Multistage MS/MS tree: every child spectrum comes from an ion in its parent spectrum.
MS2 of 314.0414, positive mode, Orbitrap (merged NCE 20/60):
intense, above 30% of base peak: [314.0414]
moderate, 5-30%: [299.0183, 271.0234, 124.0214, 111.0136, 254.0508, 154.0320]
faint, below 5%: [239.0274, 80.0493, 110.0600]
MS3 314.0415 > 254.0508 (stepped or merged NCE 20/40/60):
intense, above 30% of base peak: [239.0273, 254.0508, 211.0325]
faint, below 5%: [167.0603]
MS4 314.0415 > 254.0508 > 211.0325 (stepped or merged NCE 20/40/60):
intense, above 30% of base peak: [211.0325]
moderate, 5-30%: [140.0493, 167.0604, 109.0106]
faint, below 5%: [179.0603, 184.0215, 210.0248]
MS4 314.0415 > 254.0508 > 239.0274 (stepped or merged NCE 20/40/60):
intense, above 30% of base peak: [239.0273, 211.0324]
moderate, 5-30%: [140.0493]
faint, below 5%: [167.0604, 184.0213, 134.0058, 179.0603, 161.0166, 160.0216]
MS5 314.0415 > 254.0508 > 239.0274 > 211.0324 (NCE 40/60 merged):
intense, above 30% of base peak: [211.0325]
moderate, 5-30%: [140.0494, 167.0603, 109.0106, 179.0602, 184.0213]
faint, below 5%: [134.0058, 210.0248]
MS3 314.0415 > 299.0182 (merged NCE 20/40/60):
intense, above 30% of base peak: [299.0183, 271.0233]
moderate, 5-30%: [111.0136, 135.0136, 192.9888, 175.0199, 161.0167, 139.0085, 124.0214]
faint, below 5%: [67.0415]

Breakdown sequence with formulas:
C15H12N3OS2+ -(CH3)-> C14H9N3OS2+
Question: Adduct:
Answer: [M+H]+
Question: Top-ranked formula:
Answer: C15H11N3OS2
Question: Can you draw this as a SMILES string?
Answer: c1cccc2sc(Nc3nc4ccc(OC)cc4s3)nc12
